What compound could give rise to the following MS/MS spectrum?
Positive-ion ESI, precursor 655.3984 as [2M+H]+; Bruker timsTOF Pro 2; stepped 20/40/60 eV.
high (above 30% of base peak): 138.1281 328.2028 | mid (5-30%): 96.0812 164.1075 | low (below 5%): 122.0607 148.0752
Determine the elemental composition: C19H25N3O2. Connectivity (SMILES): CC(=O)Nc1cccc(CNC(=O)c2cc(C)n(C(C)C)c2C)c1.
